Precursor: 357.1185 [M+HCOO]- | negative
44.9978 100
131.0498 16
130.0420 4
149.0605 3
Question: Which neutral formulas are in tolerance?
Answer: C10H21ClN4O5 (+0.8 ppm), C15H20O7 (-1.9 ppm), C12H20N6S2 (+3.9 ppm); 20 CHNOPSFCl formulas within 5 ppm
Question: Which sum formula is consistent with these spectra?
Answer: C15H20O7
Question: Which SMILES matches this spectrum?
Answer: OCC=Cc1ccc(OC2OC(CO)C(O)C(O)C2O)cc1
Question: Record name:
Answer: p-Coumaryl alcohol 4-O-glucoside
Question: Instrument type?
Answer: Orbitrap ID-X
Question: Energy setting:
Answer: NCE 60%
